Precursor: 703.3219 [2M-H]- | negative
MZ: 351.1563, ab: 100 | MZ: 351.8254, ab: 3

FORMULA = C18H20N6O2
FRAGMENTS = 351.1563 C18H19N6O2-
INSTRUMENT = Bruker timsTOF Pro 2
COLLISION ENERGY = 20 eV
